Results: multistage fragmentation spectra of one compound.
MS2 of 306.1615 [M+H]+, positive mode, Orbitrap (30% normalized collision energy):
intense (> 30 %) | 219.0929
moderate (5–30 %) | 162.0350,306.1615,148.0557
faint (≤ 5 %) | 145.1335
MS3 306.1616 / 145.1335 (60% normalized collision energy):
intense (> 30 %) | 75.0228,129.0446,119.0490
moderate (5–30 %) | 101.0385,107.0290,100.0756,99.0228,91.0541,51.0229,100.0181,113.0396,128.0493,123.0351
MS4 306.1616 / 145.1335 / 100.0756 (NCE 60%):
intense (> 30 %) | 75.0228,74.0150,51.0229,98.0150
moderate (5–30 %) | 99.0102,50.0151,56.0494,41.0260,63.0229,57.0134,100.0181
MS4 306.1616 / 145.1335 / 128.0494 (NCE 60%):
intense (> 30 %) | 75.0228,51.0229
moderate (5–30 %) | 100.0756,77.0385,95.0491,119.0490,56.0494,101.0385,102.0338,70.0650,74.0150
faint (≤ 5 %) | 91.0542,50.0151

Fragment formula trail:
C16H21FN3O2+, minus C9H4FNO gives C7H17N2O+, minus C2H7N gives C5H10NO+
- What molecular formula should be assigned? C16H20FN3O2
- Identify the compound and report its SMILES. O=C(NCCCN1CCOCC1)c1cc2cc(F)ccc2[nH]1
